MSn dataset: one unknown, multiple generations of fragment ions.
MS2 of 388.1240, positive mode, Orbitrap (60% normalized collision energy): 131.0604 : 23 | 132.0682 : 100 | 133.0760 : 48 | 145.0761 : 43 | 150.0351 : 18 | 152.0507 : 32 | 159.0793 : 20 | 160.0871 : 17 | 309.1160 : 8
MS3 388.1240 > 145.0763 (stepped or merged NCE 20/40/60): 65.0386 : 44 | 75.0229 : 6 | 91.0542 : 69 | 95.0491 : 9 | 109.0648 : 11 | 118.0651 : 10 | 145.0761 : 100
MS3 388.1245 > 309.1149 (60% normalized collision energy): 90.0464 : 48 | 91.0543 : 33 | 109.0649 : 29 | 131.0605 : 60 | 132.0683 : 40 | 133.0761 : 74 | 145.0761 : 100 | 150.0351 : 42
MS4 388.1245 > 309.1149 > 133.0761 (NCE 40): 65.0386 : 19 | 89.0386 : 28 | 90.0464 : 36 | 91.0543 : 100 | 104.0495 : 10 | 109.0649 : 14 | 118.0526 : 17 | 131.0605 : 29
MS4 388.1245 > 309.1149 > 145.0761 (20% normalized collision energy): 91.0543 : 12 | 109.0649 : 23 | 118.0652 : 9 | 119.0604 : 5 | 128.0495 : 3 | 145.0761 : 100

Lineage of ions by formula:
C18H19FN5O2S+ -(CH5NOS)-> C17H14FN4O+
- Adduct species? [M+H]+
- Formula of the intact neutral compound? C18H18FN5O2S
- Elucidated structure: COc1cc(F)ccc1-c1ncnc(Nc2cccc(CS(C)(=N)=O)c2)n1
- Compound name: Atuveciclib
